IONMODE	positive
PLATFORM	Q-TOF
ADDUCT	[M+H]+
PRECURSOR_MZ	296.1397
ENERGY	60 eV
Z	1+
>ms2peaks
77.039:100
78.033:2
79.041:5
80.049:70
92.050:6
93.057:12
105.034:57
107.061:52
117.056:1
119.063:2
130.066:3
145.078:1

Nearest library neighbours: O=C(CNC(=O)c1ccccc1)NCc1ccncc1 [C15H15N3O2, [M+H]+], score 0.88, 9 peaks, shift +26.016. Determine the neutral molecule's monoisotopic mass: 295.1321. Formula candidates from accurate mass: C17H17N3O2 (+1.2 ppm), C11H23Cl2N5 (-2.1 ppm), C15H22NO3P (-4.4 ppm), C13H23ClFNO3 (-8.9 ppm); 23 CHNOPSFCl formulas within 10 ppm. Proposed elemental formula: C17H17N3O2. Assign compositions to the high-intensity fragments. 107.061 C6H7N2+; 105.034 C7H5O+; 93.057 C6H7N+; 92.050 C6H6N+; 80.049 C5H6N+; 79.041 C5H5N+; 77.039 C6H5+. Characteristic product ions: 105.034 = benzoyl, 77.039 = phenyl. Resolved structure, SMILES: O=C(NCc1ccncc1)C1CCN1C(=O)c1ccccc1.
